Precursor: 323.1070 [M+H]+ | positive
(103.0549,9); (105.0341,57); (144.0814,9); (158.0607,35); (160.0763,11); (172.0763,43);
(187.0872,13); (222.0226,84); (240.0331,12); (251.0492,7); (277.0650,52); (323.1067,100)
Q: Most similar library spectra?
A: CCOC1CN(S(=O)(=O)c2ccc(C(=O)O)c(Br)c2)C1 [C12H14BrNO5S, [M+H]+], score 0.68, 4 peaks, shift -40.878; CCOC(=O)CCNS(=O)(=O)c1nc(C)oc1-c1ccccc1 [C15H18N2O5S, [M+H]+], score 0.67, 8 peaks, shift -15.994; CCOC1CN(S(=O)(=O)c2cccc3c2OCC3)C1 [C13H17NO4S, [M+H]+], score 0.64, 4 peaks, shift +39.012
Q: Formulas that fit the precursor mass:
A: C20H15FO3 (-2.5 ppm), C15H18N2O4S (+3.1 ppm), C10H18F4N2O3S (+7.1 ppm), C16H19FN2S2 (+7.3 ppm); 71 CHNOPSFCl formulas within 10 ppm
Q: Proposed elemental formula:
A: C15H18N2O4S
Q: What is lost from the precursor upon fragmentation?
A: C2H6O (ethanol) to 277.0650
Q: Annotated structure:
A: CCOC1CN(S(=O)(=O)c2nc(C)oc2-c2ccccc2)C1
Q: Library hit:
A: 4-[(3-ethoxyazetidin-1-yl)sulfonyl]-2-methyl-5-phenyl-1,3-oxazole
Q: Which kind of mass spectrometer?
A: Bruker timsTOF Pro 2
Q: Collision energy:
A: 20 eV
Q: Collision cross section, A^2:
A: 172.2
